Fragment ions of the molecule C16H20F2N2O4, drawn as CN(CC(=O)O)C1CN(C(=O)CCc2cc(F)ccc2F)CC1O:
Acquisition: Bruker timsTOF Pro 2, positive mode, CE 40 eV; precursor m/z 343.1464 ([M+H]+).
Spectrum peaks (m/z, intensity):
141.052   100, 121.045   27, 86.061   27, 68.050   20, 175.108   19, 114.056   16, 131.082   14, 129.103   13
90.056   12, 101.039   12, 100.076   10, 127.035   8
CCS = 169.3
